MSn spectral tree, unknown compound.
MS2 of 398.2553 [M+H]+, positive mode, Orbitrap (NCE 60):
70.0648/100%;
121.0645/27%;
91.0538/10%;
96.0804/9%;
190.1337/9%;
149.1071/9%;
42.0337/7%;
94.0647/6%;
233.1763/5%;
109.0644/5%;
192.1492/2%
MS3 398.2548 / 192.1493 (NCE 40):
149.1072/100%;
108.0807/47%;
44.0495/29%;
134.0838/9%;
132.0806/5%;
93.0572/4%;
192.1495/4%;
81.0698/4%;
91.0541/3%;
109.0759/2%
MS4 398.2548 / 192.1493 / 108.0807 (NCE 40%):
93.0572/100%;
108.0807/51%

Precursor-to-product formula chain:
C22H32N5O2+, minus C11H14N2O2 gives C11H18N3+, minus C4H8N2 gives C7H10N+
- Candidate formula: C22H31N5O2
- Connectivity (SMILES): COc1ccccc1CNC(=O)CN1CCC(c2nc(C)n3c2CNCC3)CC1
